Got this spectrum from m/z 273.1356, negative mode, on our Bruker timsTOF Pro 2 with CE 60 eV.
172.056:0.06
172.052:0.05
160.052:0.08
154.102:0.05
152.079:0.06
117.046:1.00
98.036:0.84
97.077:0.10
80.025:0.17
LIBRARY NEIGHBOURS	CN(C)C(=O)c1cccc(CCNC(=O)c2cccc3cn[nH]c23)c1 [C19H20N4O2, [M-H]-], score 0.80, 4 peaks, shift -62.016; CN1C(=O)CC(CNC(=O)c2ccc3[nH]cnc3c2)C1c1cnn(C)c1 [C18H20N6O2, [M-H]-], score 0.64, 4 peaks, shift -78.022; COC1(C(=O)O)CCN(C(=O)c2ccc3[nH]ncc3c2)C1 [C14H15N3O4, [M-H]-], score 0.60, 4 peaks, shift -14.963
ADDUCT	[M-H]-
FORMULA	C14H18N4O2
SMILES	CC(C)(C)NC(=O)CNc1nc(-c2ccccc2)no1
